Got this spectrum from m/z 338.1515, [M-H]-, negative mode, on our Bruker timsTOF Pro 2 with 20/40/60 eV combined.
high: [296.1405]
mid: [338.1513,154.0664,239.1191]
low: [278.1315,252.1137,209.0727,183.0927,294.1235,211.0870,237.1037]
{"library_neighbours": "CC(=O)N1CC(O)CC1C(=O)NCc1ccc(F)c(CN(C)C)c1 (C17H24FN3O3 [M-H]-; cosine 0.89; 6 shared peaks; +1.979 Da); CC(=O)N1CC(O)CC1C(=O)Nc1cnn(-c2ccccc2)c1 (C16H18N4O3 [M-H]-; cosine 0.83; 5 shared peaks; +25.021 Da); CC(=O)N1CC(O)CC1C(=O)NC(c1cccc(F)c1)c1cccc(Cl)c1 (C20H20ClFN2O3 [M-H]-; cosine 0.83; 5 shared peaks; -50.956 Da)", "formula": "C19H21N3O3", "fragments": "296.1405 C17H18N3O2-, 278.1315 C17H16N3O-, 252.1137 C15H14N3O-, 239.1191 C15H15N2O-, 209.0727 C13H9N2O-, 154.0664 C11H8N-", "neutral_losses": "C2H2O (ketene) to 296.1405", "smiles": "CC(=O)N1CC(O)CC1C(=O)NCc1ccnc(-c2ccccc2)c1"}
